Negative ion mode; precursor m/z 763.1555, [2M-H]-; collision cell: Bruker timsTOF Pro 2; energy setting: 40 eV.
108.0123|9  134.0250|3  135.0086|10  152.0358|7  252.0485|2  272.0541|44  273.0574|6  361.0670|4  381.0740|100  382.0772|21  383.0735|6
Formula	C14H17F3N2O5S
Groups	amide, phenol, sulfonamide, benzene ring, pyrrolidine, trifluoromethyl
Smiles	CN(C)S(=O)(=O)C1CN(C(=O)c2c(O)cccc2O)CC1C(F)(F)F
